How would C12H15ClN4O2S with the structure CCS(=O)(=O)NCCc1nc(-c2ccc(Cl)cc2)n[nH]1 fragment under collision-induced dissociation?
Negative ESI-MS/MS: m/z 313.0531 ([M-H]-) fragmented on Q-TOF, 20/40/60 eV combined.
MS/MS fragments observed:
x <- c(221.0607, 192.0341, 313.0534, 191.0266, 149.0042, 156.0575, 204.0339)
intensity <- c(1.000, 0.892, 0.855, 0.085, 0.057, 0.050, 0.023)
label <- c("C10H10ClN4-", "C9H7ClN3-", "C12H14ClN4O2S-", NA, NA, "C9H6N3-", "C10H7ClN3-")
Ion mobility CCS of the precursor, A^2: 169.8
